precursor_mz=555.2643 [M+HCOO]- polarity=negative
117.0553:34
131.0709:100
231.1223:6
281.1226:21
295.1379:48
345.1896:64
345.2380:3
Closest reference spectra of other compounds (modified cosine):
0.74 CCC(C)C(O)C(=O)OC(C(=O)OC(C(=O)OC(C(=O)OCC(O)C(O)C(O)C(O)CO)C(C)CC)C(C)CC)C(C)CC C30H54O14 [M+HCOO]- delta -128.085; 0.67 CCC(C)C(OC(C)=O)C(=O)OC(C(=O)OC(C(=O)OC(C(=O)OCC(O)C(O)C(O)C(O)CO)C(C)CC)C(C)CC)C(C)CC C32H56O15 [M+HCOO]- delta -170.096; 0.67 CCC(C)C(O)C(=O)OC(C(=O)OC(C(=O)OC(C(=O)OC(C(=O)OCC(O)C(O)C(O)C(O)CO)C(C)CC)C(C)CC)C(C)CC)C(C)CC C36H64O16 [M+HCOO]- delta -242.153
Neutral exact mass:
510.2676
Determine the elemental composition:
C23H42O12
What's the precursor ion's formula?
C24H43O14-
Likely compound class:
Depsipeptides
Which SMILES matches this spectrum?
CCC(C)C(O)C(=O)OC(C(=O)OC(C(=O)OCC(O)C(O)C(O)C(O)CO)C(C)CC)C(C)C
Instrument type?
Orbitrap ID-X
Energy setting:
NCE 15%
